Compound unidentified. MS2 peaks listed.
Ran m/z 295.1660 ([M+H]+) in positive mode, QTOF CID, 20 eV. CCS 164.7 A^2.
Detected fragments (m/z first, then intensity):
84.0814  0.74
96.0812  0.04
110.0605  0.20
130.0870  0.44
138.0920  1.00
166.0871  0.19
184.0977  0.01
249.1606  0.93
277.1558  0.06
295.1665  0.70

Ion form [M+H]+; neutral M computed as 295.1660 - 1.0073 = 294.1587.
Got 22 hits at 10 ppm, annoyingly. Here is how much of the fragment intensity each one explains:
C8H22N8O2S +0.3 ppm, 67%
C15H22N2O4 +2.6 ppm, 100%
C8H19FN8O3 +7.8 ppm, 73%
C10H20F2N6O2 -9.7 ppm, 93%
With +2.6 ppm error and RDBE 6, C15H22N2O4 fits the fragments better than the alternatives.
Can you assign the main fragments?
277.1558 C15H21N2O3+, loss of water (H2O)
249.1606 C14H21N2O2+, loss of formic acid (or H2O + CO) (CH2O2)
166.0871 C9H12NO2+, loss of C6H11NO2
138.0920 C8H12NO+, loss of C7H11NO3
130.0870 C6H12NO2+, loss of C9H11NO2
110.0605 C6H8NO+, loss of C9H15NO3
84.0814 C5H10N+, loss of C10H13NO4
Product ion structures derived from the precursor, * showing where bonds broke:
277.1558 *C(=O)C1(NC(=O)C(C)Cc2c(C)noc2C)CCCC1
249.1606 *C1(NC(=O)C(C)Cc2c(C)noc2C)CCCC1
166.0871 *C(=O)C(C)Cc1c(C)noc1C
138.0920 *C(C)Cc1c(C)noc1C
What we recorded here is 1-[3-(3,5-dimethyl-1,2-oxazol-4-yl)-2-methylpropanamido]cyclopentane-1-carboxylic acid, with formula C15H22N2O4 and SMILES Cc1noc(C)c1CC(C)C(=O)NC1(C(=O)O)CCCC1.
